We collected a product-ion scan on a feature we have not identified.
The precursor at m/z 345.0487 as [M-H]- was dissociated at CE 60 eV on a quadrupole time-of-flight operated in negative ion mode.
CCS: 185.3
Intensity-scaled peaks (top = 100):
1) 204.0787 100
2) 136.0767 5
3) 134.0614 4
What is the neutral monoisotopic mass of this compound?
346.0558
What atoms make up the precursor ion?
C15H13N4O2S2-
Fragment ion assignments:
136.0767 C8H10NO-, 134.0614 C8H8NO-
Fragment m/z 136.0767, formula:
C8H10NO-
Seeing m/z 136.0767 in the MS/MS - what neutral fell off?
C7H3N3OS2
What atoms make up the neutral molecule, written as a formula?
C15H14N4O2S2
Rings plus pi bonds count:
11
Substructures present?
urea; furan; thiophene
Predicted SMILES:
c1cc(-c2nnc(NC(=O)N3CCCc4occc4C3)s2)cs1
Any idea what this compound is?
N-[5-(thiophen-3-yl)-1,3,4-thiadiazol-2-yl]-4H,5H,6H,7H,8H-furo[3,2-c]azepine-5-carboxamide
